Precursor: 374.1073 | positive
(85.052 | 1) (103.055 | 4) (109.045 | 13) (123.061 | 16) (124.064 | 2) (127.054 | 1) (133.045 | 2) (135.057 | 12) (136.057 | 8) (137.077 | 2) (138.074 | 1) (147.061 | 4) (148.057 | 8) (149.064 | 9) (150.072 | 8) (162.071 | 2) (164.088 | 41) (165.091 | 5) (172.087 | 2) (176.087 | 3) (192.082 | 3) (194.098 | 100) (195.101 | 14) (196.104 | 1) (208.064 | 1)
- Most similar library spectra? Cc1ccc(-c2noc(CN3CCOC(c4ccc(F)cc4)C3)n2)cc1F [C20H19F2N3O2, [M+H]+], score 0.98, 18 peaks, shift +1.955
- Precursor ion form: [M+H]+
- Formula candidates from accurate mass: C19H17ClFN3O2 (+1.9 ppm), C10H18F6N3O3P (+2.8 ppm), C10H21F5N3O2PS (-3.2 ppm), C25H12FN3 (-4.0 ppm), C12H20FNO11 (-5.4 ppm); 114 CHNOPSFCl formulas within 10 ppm
- Give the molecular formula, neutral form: C19H17ClFN3O2
- What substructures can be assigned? tertiary amine, benzene ring, morpholine, aryl fluoride, aryl chloride
- Elucidated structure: Fc1ccc(C2CN(Cc3nc(-c4cccc(Cl)c4)no3)CCO2)cc1
- Instrument: Bruker timsTOF Pro 2
- Collision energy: 40 eV
- CCS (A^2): 194.4
